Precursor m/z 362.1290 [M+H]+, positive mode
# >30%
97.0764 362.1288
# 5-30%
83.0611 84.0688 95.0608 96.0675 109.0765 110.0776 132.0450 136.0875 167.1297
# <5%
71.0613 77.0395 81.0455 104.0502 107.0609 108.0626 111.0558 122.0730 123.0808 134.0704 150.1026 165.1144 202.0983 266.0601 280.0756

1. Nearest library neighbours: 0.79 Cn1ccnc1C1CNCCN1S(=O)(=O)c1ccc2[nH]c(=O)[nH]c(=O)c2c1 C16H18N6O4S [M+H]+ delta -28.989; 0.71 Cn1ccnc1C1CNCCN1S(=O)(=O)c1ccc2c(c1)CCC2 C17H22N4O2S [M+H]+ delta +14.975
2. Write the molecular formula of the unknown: C16H19N5O3S
3. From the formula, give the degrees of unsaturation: 10
4. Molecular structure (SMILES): Cn1ccnc1C1CNCCN1S(=O)(=O)Cc1noc2ccccc12
5. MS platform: Bruker timsTOF Pro 2
6. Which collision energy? 20/40/60 eV combined
7. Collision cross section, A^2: 176.2
